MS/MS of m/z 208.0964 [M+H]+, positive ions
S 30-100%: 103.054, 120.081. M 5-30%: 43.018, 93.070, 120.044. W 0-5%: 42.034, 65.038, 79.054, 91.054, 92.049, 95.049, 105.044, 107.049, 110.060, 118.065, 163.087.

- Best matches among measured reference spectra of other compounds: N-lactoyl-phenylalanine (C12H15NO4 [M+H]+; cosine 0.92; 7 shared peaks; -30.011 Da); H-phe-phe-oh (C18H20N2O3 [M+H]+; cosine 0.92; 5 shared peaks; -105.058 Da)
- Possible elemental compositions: C9H15F2NS (-1.0 ppm), C11H13NO3 (-2.0 ppm), C6H14ClN5O (+2.1 ppm), C5H14N5O2P (+3.0 ppm)
- Formula: C11H13NO3
- Give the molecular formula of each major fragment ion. 120.081 C8H10N+, 103.054 C8H7+, 93.070 C7H9+, 91.054 C7H7+, 79.054 C6H7+, 43.018 C2H3O+
- Fingerprint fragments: 120.081 = phenylalanine immonium; 91.054 = benzyl/tropylium
- What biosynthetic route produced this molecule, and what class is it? Amino acids and Peptides > Small peptides > Dipeptides
- Compound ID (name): N-Acetyl-L-phenylalanine
- Annotated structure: CC(=O)NC(Cc1ccccc1)C(=O)O
- Isolated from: Caenorhabditis elegans
- Which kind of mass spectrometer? Orbitrap ID-X
- Collision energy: NCE 60%
